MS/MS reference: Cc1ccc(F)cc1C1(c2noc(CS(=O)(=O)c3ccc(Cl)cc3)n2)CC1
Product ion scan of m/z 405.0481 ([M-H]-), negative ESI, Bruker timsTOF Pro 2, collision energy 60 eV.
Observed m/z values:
111.0007|1.000[C6H4Cl-] 126.9952|0.061 174.9626|0.337[C6H4ClO2S-] 214.9575|0.065
Collision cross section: 191.0
